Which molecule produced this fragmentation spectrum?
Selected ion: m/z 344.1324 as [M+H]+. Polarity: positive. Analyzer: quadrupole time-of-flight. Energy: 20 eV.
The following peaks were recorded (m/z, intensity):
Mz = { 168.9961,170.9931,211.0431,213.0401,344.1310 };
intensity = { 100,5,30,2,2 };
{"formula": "C19H21NO3S", "smiles": "c1(S(=O)(=O)C(C)C)ccccc1C(=O)N1CC(C)c2ccccc21"}
